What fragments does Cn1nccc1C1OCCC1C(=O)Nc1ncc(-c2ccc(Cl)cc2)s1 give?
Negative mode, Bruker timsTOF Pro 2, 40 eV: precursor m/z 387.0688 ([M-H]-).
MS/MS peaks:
175.0066/12%
180.9757/31%
181.9830/35%
189.0784/5%
207.9869/31%
208.9940/86%
219.0883/100%
387.0678/48%
Ion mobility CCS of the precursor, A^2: 207.2
